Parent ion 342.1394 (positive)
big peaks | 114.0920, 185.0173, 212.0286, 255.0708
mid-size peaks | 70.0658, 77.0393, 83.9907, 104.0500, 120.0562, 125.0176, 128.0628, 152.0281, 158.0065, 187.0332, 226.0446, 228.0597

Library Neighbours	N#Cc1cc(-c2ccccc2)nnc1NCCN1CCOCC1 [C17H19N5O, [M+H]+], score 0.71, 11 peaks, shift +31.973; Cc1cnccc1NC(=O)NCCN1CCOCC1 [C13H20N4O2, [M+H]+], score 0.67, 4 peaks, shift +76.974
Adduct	[M+H]+
Neutral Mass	341.1310
Formula	C17H19N5OS
Neutral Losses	C4H9NO (morpholine) to 255.0708
Name	N-[2-(morpholin-4-yl)ethyl]-3-phenyl-[1,2]thiazolo[4,5-d]pyrimidin-7-amine
Smiles	c1ccc(-c2nsc3c(NCCN4CCOCC4)ncnc23)cc1
Instrument	Bruker timsTOF Pro 2
Collision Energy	60 eV
Ccs	184.3
